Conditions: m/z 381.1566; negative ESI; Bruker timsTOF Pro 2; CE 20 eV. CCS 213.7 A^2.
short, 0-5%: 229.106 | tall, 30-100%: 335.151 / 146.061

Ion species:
[M+HCOO]-
What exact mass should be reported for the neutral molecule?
336.1586
Candidate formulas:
C19H20N4O2 (-0.7 ppm), C16H24ClF3N2 (+1.1 ppm), C18H24O6 (+3.3 ppm), C8H23ClF2N8O2 (-4.9 ppm), C17H19F3N4 (+6.6 ppm); 42 CHNOPSFCl formulas within 10 ppm
Proposed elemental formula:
C19H20N4O2
Give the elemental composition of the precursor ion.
C20H21N4O4-
Fragmentation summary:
335.151 C19H19N4O2-; 146.061 C9H8NO-
SMILES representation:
N1(c2ccccn2)CCC(NC(=O)NCc2cc3ccccc3o2)C1
